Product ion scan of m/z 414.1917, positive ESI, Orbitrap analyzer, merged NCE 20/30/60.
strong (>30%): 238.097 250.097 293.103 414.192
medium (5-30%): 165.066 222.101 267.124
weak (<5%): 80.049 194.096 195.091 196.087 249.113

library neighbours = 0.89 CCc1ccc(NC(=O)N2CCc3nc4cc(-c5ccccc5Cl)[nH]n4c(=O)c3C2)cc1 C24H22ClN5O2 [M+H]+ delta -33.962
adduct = [M+H]+
formula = C24H23N5O2
fragments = 293.103 C16H13N4O2+; 267.124 C15H15N4O+; 250.097 C15H12N3O+; 238.097 C14H12N3O+; 222.101 C14H12N3+
smiles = CCc1cccc(NC(=O)N2CCc3nc4cc(-c5ccccc5)[nH]n4c(=O)c3C2)c1
name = N-(3-ethylphenyl)-9-oxo-2-phenyl-1,5,6,9-tetrahydropyrazolo[1,5-a]pyrido[4,3-d]pyrimidine-7(8H)-carboxamide
